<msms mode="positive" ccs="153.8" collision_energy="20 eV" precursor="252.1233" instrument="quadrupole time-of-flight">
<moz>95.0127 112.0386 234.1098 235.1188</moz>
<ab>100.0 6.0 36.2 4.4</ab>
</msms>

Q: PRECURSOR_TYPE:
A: [M+H]+
Q: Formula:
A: C13H17NO4
Q: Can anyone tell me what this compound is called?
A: 2-[(1S,2S)-2-(furan-2-amido)cyclohexyl]acetic acid
Q: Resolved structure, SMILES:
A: O=C(O)CC1CCCCC1NC(=O)c1ccco1
